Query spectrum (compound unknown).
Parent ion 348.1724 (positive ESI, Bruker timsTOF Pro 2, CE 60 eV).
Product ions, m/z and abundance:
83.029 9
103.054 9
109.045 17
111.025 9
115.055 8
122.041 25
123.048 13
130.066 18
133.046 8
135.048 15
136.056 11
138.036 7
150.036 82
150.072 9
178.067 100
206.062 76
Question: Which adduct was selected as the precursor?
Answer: [M+H]+
Question: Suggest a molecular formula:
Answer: C18H22FN3O3
Question: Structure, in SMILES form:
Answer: CN1CCOC2CN(C(=O)c3cc(N4CCCC4=O)ccc3F)CC21
